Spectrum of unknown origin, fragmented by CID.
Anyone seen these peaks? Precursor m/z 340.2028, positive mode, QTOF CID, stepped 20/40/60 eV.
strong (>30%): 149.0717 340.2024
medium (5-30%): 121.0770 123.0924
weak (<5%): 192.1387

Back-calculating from [M+H]+, 340.2028 - 1.0073 yields a neutral mass of 339.1955 Da.
Mass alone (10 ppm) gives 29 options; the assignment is C20H25N3O2, error +2.5 ppm, RDBE 10.
How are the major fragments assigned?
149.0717 C8H9N2O+, loss of C12H17NO
123.0924 C7H11N2+, loss of C13H15NO2
121.0770 C7H9N2+, loss of C13H17NO2
Substructure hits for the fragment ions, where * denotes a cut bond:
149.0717 *C(=O)Nc1ccc(C)nc1C
123.0924 *Nc1ccc(C)nc1C
121.0770 *Nc1ccc(C)nc1C
Result: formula C20H25N3O2, SMILES Cc1ccc(NC(=O)NCC2CCCOC2c2ccccc2)c(C)n1
